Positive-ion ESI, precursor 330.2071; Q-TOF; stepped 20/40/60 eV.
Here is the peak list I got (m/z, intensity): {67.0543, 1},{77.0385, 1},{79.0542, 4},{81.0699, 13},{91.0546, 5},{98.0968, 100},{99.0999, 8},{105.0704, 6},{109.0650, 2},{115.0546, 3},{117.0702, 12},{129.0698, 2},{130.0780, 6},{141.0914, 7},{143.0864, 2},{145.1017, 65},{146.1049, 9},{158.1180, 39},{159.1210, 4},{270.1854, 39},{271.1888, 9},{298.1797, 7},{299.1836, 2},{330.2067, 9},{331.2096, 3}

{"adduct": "[M+H]+", "neutral_mass": "329.1991", "fragments": "298.1797 C19H24NO2+; 270.1854 C18H24NO+; 158.1180 C8H16NO2+; 145.1017 C11H13+; 141.0914 C8H13O2+; 117.0702 C9H9+; 98.0968 C6H12N+; 81.0699 C6H9+", "neutral_losses": "CH4O (methanol) to 298.1797", "formula": "C20H27NO3", "smiles": "COC(=O)C1(NC(=O)Cc2ccc3c(c2)CCCC3)CCCCC1"}
